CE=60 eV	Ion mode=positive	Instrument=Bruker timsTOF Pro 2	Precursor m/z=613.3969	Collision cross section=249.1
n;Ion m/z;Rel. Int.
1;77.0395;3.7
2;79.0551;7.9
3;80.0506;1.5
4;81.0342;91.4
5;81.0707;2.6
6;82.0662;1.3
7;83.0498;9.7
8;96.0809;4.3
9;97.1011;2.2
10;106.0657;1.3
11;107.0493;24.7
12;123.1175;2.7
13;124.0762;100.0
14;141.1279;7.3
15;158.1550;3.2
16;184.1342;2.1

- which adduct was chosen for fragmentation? [2M+H]+
- Molecule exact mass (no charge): 306.1943
- What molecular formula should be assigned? C17H26N2O3
- Annotate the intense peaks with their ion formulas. 141.1279 C9H17O+; 124.0762 C7H10NO+; 107.0493 C7H7O+; 96.0809 C6H10N+; 83.0498 C5H7O+; 81.0342 C5H5O+; 79.0551 C6H7+; 77.0395 C6H5+
- What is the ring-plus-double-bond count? 6
- Detected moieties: urea, furan
- What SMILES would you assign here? CC(C)(CNC(=O)NC1CC1c1ccco1)C1CCOCC1
